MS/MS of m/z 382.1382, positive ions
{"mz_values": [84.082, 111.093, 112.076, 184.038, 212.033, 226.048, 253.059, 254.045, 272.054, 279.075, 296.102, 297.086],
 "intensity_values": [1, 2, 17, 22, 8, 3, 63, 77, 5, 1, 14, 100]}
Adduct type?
[M+H]+
Neutral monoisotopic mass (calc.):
381.1300
Candidate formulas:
C20H22ClF2NO2 (+0.6 ppm), C18H18F3N3O3 (+2.4 ppm), C11H24ClN9S2 (+6.5 ppm); 114 CHNOPSFCl formulas within 10 ppm
Formula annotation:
C18H18F3N3O3
Formula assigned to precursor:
C18H19F3N3O3+
Which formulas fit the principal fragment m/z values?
297.086 C14H12F3N2O2+, 254.045 C12H7F3NO2+, 253.059 C12H8F3N2O+
Hydrogen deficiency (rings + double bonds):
10
Functional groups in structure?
amide; lactam; benzene ring; piperazine; trifluoromethyl
Structure, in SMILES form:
CC1(C)C(=O)NCCN1C(=O)c1nc(-c2cccc(C(F)(F)F)c2)oc1C
Identity:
3,3-dimethyl-4-{5-methyl-2-[3-(trifluoromethyl)phenyl]-1,3-oxazole-4-carbonyl}piperazin-2-one
Which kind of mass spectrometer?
Bruker timsTOF Pro 2
Which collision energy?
40 eV
CCS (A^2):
190.8
